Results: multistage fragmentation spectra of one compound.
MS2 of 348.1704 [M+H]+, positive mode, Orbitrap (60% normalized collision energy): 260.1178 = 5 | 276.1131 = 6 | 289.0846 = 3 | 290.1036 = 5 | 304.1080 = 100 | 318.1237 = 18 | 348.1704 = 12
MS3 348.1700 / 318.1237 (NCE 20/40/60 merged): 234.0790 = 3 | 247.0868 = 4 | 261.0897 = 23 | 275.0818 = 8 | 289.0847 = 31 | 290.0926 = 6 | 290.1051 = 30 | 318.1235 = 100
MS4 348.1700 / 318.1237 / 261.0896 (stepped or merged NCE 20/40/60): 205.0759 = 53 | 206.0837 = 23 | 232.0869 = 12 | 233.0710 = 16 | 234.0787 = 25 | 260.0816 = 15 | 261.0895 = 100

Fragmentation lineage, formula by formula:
C21H22N3O2+, minus C2H6 gives C19H16N3O2+, minus C3H5O gives C16H11N3O+
Assigned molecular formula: C21H21N3O2. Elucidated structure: CCN(CC)c1ccc2cc(-c3nc4ccccc4n3C)c(=O)oc2c1. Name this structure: Coumarin 30.
